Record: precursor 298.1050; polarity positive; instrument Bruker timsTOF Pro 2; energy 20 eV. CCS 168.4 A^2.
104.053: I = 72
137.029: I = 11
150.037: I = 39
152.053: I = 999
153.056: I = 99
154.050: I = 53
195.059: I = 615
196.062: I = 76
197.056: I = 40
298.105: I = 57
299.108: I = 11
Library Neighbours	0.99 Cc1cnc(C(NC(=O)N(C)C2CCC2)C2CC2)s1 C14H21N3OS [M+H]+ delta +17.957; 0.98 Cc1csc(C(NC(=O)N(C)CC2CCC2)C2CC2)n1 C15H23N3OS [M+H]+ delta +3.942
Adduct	[M+H]+
Formula	C13H19N3OS2
Precursor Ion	C13H20N3OS2+
Smiles	Cc1csc(C(NC(=O)N2CCSCC2)C2CC2)n1
